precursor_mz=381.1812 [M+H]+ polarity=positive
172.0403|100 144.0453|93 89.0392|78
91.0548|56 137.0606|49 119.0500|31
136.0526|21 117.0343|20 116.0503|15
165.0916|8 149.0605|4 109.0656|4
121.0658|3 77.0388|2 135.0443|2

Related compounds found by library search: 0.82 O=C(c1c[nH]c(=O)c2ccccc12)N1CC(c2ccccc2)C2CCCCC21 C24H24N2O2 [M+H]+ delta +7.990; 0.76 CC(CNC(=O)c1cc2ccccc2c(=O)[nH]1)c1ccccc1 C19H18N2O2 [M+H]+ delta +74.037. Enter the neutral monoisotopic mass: 380.1736. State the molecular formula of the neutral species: C22H24N2O4. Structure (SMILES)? CCOc1ccc(CCNC(=O)c2c[nH]c(=O)c3ccccc23)cc1OCC. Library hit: N-[2-(3,4-diethoxyphenyl)ethyl]-1-oxo-1,2-dihydroisoquinoline-4-carboxamide. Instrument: Bruker timsTOF Pro 2. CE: 60 eV. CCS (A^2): 185.9.
